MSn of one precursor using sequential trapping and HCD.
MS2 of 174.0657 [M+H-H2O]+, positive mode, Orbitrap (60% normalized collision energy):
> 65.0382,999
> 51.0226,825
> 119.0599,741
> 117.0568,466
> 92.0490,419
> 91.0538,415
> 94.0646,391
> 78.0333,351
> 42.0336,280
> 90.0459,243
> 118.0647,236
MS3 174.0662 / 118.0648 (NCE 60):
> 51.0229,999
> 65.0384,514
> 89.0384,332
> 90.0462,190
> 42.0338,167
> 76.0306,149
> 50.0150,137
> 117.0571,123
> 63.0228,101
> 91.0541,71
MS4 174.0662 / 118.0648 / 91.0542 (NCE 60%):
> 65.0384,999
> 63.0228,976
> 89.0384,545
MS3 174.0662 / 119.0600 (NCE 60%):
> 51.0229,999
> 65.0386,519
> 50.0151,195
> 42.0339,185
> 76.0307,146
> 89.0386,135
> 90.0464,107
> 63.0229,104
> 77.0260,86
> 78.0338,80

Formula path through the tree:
C9H8N3O+, minus CN2O gives C8H8N+, minus CHN gives C7H7+
C9H8N3O+, minus C2HNO gives C7H7N2+
Formula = C9H9N3O2
Smiles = c1cn(C)cc1-c1cc(C(=O)O)[nH]n1
